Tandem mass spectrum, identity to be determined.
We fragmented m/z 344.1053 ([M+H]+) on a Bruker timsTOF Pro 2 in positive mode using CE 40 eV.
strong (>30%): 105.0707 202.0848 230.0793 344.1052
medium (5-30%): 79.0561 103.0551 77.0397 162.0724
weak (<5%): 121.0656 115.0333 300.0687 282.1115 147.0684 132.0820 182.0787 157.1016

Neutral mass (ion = [M+H]+): 344.1053 - 1.0073 = 343.0980 Da.
Accurate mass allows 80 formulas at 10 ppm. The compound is C15H16F3N3OS (+4.1 ppm, 8 rings plus double bonds).
Reading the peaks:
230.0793 C11H11F3NO+, loss of C4H6N2S
202.0848 C10H11F3N+, loss of C5H6N2OS
147.0684 C9H9NO+, loss of C6H8F3N2S
Fragmentation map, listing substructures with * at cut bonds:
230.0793 *C(=O)N(CC(F)(F)F)c1cccc(C)c1C
202.0848 *N(CC(F)(F)F)c1cccc(C)c1C
147.0684 *C(=O)N(*)c1cccc(C)c1C
In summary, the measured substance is CCc1nnsc1C(=O)N(CC(F)(F)F)c1cccc(C)c1C, of composition C15H16F3N3OS.
